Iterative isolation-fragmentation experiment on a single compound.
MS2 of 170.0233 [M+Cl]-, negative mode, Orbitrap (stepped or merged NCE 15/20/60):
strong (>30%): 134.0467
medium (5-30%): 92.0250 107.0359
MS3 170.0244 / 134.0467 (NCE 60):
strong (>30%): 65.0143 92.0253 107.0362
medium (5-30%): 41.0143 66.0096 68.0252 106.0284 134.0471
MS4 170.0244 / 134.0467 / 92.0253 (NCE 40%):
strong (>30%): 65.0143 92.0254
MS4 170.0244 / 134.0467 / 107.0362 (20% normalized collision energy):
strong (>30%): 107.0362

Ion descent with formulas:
C5H5ClN5-, minus ClH gives C5H4N5-, minus CH2N2 gives C4H2N3-
C5H5ClN5-, minus ClH gives C5H4N5-, minus CHN gives C4H3N4-
Formula	C5H5N5
Class	Imidazopyrimidines / Purines and purine derivatives
Np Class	Alkaloids; Pseudoalkaloids
Smiles	c12[nH]cnc1ncnc2N
Name	adenine
